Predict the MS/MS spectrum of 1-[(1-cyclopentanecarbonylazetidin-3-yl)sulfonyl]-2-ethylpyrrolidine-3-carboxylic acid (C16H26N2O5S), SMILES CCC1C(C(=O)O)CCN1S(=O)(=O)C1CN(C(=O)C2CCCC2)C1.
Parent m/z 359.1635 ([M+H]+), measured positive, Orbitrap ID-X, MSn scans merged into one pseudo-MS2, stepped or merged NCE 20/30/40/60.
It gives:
strong (>30%): 69.0696 [C5H9+] 156.1017 170.1175 182.1175 263.1058 [C10H19N2O4S+]
medium (5-30%): 97.0647 [C6H9O+] 144.1017 [C7H14NO2+] 359.1626 [C16H27N2O5S+]
